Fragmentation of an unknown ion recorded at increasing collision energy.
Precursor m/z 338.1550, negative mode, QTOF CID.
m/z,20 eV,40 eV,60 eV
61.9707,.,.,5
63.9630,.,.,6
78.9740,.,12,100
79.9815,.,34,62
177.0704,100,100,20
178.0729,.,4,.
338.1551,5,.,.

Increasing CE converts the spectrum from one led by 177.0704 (C6H13N2O2S-) to one led by 78.9740 (HNO2S-).
ADDUCT	[M-H]-
FORMULA	C16H25N3O3S
SMILES	C(=O)(NCc1ccccc1CC)N1CCC(CS(N)(=O)=O)CC1
